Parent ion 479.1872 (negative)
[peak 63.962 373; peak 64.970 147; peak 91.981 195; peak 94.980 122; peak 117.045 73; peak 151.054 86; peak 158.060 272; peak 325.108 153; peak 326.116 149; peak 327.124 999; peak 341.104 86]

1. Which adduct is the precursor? [M-H]-
2. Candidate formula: C24H28N6O3S
3. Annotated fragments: 91.981 CH2NO2S-, 64.970 HO2S-, 63.962 O2S-
4. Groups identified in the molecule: tertiary amine; aniline nitrogen; sulfonamide; benzene ring; indole; pyrimidine
5. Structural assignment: Cc1cc2cc(Oc3ccnc(Nc4cccc(CS(=O)(=O)NCCN(C)C)c4)n3)ccc2[nH]1
6. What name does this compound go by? Sulfatinib
7. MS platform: Orbitrap ID-X
8. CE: 30% (normalized)
